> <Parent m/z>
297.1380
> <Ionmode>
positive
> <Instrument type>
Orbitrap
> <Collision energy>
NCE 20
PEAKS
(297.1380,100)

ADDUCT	[M+H]+
NEUTRAL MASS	296.1307
FORMULA	C13H20N4O2S
RDBE	6
